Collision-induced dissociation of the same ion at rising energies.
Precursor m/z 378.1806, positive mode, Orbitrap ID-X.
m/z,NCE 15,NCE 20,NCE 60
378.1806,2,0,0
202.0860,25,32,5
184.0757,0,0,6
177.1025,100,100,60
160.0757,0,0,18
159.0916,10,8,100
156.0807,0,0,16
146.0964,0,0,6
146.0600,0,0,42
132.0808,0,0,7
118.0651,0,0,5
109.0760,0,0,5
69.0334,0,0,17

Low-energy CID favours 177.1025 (C10H13N2O+), whereas high-energy CID favours 159.0916 (C10H11N2+).
Adduct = [M+H]+
Fragments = 202.0860 C12H12NO2+, 177.1025 C10H13N2O+, 160.0757 C10H10NO+, 159.0916 C10H11N2+, 156.0807 C11H10N+, 146.0600 C9H8NO+, 69.0334 C4H5O+
Formula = C22H23N3O3
Smiles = O=C1Cc2cc(CCCC(=O)Nc3ccccc3N3CCCC3=O)ccc2N1
